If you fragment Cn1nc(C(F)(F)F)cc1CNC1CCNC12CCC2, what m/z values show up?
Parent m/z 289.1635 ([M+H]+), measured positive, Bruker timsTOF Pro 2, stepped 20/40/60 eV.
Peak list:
**faint (0-5%)** 68.049 [C4H6N+], 77.039 [C6H5+], 79.054 [C6H7+], 80.050 [C5H6N+], 91.055 [C7H7+], 93.070 [C7H9+], 108.082 [C7H10N+], 260.137 [C12H17F3N3+]
**moderate (5-30%)** 81.070 [C6H9+], 82.066 [C5H8N+], 163.049 [C6H6F3N2+], 289.163 [C13H20F3N4+]
**intense (30-100%)** 110.097 [C7H12N+]
Ion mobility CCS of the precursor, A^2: 167.3
